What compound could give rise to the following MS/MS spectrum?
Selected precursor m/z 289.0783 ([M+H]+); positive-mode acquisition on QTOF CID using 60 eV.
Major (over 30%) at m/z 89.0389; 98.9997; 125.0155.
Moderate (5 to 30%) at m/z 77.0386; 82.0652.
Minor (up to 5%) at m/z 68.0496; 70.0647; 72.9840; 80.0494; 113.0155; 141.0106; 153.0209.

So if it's [M+H]+, the molecule itself is 289.0783 - 1.0073 = 288.0710 Da.
Accurate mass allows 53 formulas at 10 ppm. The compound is C12H17ClN2O2S (+3.8 ppm, 5 rings plus double bonds).
Main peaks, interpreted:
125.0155 C7H6Cl+, loss of C5H12N2O2S; chlorobenzyl
113.0155 C6H6Cl+, loss of C6H12N2O2S
89.0389 C7H5+, loss of C5H13ClN2O2S
82.0652 C5H8N+, loss of C7H10ClNO2S
77.0386 C6H5+, loss of C6H13ClN2O2S; phenyl
68.0496 C4H6N+, loss of C8H12ClNO2S
Interpreted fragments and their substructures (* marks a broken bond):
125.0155 *c1ccc(C)cc1Cl
113.0155 *c1ccc(*)c(Cl)c1
89.0389 *c1ccc(C)cc1*
82.0652 *CC1CCN(*)C1
Match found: C12H17ClN2O2S / Cc1ccc(S(=O)(=O)N2CCC(CN)C2)c(Cl)c1
